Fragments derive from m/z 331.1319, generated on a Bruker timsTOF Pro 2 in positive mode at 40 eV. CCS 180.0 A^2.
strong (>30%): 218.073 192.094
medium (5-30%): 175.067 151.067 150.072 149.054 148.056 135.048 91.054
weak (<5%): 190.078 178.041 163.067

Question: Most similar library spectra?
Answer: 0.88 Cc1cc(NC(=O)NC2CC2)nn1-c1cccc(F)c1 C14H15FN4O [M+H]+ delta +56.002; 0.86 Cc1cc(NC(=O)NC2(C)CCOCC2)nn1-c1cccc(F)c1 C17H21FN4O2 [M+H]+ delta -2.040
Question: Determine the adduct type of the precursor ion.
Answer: [M+H]+
Question: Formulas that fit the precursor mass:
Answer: C15H15FN6O2 (+1.7 ppm), C17H21F3OS (-5.7 ppm), C10H18N8O3S (+7.2 ppm); 64 CHNOPSFCl formulas within 10 ppm
Question: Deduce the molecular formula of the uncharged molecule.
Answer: C15H15FN6O2
Question: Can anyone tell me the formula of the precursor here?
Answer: C15H16FN6O2+
Question: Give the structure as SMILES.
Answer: Cc1nc(CNC(=O)Nc2cc(C)n(-c3cccc(F)c3)n2)no1
Question: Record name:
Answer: 3-[1-(3-fluorophenyl)-5-methyl-1H-pyrazol-3-yl]-1-[(5-methyl-1,2,4-oxadiazol-3-yl)methyl]urea
